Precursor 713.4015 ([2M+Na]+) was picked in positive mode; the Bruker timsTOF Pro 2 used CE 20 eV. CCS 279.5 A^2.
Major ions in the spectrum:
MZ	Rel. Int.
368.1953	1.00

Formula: C19H27N3O3
Fragments: 368.1953 C19H27N3NaO3+
Rdbe: 8
